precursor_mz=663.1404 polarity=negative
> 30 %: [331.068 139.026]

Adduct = [2M-H]-
Formula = C15H13FN4O2S
Precursor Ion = C30H25F2N8O4S2-
Fragments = 139.026 C4H3N4O2-
Rdbe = 11
Smiles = Cc1sc(C(=O)NCc2n[nH]c(=O)[nH]2)cc1-c1ccc(F)cc1
Instrument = Bruker timsTOF Pro 2
Collision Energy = 40 eV
Ccs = 232.3
